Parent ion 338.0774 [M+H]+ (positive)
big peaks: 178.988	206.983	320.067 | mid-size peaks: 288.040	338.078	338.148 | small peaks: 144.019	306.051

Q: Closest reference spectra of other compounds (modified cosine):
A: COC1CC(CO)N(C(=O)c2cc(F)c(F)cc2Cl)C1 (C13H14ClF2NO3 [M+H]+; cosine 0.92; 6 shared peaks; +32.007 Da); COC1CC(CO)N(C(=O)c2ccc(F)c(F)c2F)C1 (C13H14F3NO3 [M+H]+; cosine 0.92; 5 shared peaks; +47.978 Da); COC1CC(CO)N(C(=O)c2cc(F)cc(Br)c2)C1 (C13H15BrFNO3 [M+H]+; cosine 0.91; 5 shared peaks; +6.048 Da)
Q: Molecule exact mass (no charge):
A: 337.0693
Q: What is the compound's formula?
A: C14H15ClF3NO3
Q: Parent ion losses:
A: H2O (water) to 320.067
Q: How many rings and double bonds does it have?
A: 6
Q: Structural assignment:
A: COC1CC(CO)N(C(=O)c2ccc(C(F)(F)F)cc2Cl)C1
Q: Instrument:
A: Bruker timsTOF Pro 2
Q: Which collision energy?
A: 20/40/60 eV combined
